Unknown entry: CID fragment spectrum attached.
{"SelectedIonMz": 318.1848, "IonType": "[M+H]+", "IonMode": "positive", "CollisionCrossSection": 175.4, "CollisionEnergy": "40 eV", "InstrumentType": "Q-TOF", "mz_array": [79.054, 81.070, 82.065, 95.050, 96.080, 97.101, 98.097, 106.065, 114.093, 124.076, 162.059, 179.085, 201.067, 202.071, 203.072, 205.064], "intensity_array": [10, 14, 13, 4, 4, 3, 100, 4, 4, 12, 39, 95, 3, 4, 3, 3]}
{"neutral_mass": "317.1773", "precursor_ion": "C14H28N3O3S+", "fragments": "162.059 C6H12NO2S+, 124.076 C7H10NO+, 98.097 C6H12N+, 82.065 C5H8N+, 81.070 C6H9+", "formula": "C14H27N3O3S", "rdbe": "3", "groups": "sulfonamide; urea; piperidine", "smiles": "CC1CCC(CNC(=O)N2CCC(CS(N)(=O)=O)CC2)C1"}
